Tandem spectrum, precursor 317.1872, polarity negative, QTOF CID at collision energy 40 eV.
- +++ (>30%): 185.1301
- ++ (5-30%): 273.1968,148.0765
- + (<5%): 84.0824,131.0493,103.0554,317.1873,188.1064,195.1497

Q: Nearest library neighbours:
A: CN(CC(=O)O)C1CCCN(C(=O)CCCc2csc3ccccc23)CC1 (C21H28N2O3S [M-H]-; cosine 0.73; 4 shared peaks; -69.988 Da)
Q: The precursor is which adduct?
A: [M-H]-
Q: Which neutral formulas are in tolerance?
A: C18H26N2O3 (+0.4 ppm), C13H27ClN6O (+3.1 ppm), C12H27N6O2P (+3.7 ppm), C18H29ClF2 (+5.9 ppm), C18H26F4 (-8.1 ppm); 16 CHNOPSFCl formulas within 10 ppm
Q: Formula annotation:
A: C18H26N2O3
Q: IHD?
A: 7
Q: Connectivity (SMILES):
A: C(CC)(C(=O)O)N1CCCN(C(=O)CCc2ccccc2)CC1
